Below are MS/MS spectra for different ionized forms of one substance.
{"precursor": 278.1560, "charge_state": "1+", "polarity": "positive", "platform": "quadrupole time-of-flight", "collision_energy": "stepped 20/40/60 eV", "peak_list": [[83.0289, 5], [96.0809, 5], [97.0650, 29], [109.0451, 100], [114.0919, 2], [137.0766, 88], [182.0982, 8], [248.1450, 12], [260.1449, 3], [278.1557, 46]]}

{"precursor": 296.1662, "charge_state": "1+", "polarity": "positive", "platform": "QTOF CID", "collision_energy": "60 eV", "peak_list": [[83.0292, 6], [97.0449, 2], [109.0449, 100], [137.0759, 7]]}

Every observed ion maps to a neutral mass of 295.1593 from 278.1560 as [M+H-H2O]+; 295.1589 from 296.1662 as [M+H]+.
{"formula": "C16H22FNO3", "fragments": "from the [M+H-H2O]+ precursor, 248.1450 C15H19FNO+; 182.0982 C10H13FNO+; 137.0766 C9H10F+; 109.0451 C7H6F+; 97.0650 C6H9O+", "smiles": "CC(C)(C(=O)NCC1(O)CCOCC1)c1cccc(F)c1"}
